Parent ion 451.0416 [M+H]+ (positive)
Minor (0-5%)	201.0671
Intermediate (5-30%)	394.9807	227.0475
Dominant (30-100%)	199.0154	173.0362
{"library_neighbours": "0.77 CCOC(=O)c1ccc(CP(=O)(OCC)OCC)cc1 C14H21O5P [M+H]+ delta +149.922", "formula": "C19H20BrN2O4P", "class": "Benzenoids > Benzene and substituted derivatives > Anilides", "name": "Ibrolipim", "smiles": "CCOP(=O)(Cc1ccc(C(=O)Nc2ccc(Br)cc2C#N)cc1)OCC", "instrument": "Orbitrap ID-X", "collision_energy": "NCE 30"}
